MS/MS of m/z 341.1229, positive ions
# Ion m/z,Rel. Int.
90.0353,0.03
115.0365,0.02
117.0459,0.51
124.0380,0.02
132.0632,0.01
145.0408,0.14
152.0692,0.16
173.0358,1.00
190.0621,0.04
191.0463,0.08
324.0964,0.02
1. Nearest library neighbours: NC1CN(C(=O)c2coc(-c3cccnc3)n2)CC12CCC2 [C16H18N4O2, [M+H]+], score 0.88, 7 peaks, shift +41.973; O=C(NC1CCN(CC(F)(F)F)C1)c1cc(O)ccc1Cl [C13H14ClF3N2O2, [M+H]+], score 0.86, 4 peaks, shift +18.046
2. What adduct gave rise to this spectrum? [M+H]+
3. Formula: C15H15F3N4O2
4. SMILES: NC1CCC(C(F)(F)F)N(C(=O)c2coc(-c3cccnc3)n2)C1
5. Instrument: Bruker timsTOF Pro 2
6. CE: 40 eV
7. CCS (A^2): 173.8
